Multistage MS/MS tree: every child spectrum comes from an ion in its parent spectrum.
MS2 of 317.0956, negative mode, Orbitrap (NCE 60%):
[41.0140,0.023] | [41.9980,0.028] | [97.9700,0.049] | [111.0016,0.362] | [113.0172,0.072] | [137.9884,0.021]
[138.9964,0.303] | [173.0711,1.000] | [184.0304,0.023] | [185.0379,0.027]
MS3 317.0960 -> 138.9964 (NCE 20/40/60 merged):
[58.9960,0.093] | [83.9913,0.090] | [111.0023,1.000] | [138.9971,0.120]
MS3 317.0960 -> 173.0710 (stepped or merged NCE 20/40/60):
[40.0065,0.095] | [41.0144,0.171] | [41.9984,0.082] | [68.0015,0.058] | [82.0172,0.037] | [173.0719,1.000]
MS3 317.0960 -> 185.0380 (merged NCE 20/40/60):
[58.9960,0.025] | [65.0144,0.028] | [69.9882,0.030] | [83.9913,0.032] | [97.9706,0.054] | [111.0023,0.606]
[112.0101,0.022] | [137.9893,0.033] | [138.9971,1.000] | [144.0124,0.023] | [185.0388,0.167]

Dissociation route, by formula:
C16H17N2O3S- -(C11H14O2)-> C5H3N2OS-
C16H17N2O3S- -(C9H8O)-> C7H9N2O2S-
adduct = [M-H]-
formula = C16H18N2O3S
smiles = c1(NC(=O)CCc2ccccc2)nc(C)c(C(=O)OCC)s1
